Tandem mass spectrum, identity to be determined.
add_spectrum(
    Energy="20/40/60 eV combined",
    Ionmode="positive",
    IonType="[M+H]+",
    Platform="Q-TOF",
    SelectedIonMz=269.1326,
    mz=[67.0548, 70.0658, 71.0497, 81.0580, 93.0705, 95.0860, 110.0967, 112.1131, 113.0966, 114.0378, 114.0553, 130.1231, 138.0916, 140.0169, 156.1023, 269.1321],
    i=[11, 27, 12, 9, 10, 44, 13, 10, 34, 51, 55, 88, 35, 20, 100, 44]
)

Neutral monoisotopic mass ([M+H]+): 269.1326 - 1.0073 = 268.1253 Da
Tolerance 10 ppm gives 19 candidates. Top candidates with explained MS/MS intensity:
C10H21FN2O3S -1.4 ppm, 87%
C13H20N2O2S +2.9 ppm, 100%
C10H18F2N2O4 +6.9 ppm, 78%
Fragment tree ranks C13H20N2O2S first (+2.9 ppm, RDBE 5).
Interpreting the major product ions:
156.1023 C8H14NO2+, loss of C5H7NS
140.0169 C6H6NOS+, loss of C7H15NO
138.0916 C8H12NO+, loss of C5H9NOS
130.1231 C7H16NO+, loss of C6H5NOS
114.0553 C5H8NO2+, loss of C8H13NS
114.0378 C5H8NS+, loss of C8H13NO2
113.0966 C7H13O+, loss of C6H8N2OS
95.0860 C7H11+, loss of C6H10N2O2S
70.0658 C4H8N+, loss of C9H13NO2S; pyrrolinium (proline/pyrrolidine immonium)
Cleaved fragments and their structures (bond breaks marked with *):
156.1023 *C(=O)N1CCCC1CCCO
140.0169 *C(=O)Nc1cscc1C
138.0916 *CCCC1CCCN1C(*)=O
130.1231 *N1CCCC1CCCO
Solution: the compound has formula C13H20N2O2S and SMILES Cc1cscc1NC(=O)N1CCCC1CCCO.
Note: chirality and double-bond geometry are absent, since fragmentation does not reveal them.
